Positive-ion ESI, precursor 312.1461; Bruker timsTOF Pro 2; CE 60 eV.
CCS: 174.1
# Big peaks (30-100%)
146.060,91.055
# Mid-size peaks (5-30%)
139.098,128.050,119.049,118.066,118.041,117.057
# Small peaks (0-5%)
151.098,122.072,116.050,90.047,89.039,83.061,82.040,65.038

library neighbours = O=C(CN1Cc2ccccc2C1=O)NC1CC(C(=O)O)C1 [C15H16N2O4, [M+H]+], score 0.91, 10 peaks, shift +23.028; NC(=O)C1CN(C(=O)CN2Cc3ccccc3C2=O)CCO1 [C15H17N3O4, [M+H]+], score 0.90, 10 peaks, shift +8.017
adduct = [M+H]+
formula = C16H17N5O2
fragments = 146.060 C9H8NO+; 139.098 C6H11N4+; 91.055 C7H7+
groups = amide, lactam, benzene ring
smiles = Cn1c(NC(=O)CN2Cc3ccccc3C2=O)nnc1C1CC1
